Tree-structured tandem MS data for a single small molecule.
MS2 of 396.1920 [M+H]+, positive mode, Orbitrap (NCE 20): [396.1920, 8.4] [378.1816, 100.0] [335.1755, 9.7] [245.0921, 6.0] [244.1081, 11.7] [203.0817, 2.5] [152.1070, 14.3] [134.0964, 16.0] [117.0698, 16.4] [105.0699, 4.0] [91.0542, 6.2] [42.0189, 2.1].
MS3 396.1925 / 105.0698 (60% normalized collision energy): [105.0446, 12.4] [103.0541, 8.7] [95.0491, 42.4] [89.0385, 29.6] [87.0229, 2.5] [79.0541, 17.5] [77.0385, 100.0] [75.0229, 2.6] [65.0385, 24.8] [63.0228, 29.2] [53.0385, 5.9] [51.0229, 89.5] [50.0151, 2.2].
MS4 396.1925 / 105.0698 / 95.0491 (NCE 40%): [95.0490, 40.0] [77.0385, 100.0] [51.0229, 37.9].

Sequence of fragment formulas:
C22H26N3O4+, minus C14H17N3O4 gives C8H9+
Formula	C22H25N3O4
Smiles	O=C(CC1NC(=O)N(CCc2ccccc2)C1=O)NC(CO)Cc1ccccc1
